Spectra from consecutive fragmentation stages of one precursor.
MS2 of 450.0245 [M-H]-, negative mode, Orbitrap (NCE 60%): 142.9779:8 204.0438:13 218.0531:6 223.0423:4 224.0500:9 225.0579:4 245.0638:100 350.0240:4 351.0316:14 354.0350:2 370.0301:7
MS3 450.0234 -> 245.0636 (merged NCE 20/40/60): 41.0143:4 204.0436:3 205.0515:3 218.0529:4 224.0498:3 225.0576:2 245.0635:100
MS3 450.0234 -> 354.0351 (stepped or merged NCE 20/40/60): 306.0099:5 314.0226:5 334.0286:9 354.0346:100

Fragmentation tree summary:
C18H11ClF2N5O3S- -(C6H4ClNO3S)-> C12H7F2N4-
{"formula": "C18H12ClF2N5O3S", "class": "Pyridines and derivatives / Pyridinesulfonamides", "smiles": "COc1ncc(Cl)cc1S(=O)(=O)Nc1ccc(F)c(C#Cc2cnc(N)nc2)c1F", "name": "GCN2iB"}
